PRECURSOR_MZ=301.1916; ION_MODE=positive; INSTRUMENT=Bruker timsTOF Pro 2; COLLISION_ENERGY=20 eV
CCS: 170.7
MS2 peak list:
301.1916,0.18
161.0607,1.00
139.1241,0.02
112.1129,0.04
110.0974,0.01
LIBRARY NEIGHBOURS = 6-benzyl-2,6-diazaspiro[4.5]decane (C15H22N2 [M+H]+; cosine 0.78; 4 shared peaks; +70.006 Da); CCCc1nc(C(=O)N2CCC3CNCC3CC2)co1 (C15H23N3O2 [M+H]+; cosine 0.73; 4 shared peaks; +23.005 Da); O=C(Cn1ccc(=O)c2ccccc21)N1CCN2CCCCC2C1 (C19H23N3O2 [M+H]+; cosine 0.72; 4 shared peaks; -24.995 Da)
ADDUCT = [M+H]+
FORMULA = C18H24N2O2
SMILES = C1CN(C2CC2)CC1CNCc1cc2cc(OC)ccc2o1
NAME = [(1-cyclopropylpyrrolidin-3-yl)methyl][(5-methoxy-1-benzofuran-2-yl)methyl]amine
